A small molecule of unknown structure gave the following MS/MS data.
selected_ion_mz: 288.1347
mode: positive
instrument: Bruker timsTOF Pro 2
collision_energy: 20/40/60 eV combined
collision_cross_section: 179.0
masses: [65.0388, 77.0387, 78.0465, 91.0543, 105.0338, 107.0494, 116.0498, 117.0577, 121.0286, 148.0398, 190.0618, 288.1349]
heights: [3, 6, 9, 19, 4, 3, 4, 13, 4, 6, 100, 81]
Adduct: [M+H]+
Formula: C15H17N3O3
Smiles: CC1(COC(=O)c2ccc(-n3ccnn3)cc2)CCCO1
Name: (2-methyloxolan-2-yl)methyl 4-(1H-1,2,3-triazol-1-yl)benzoate
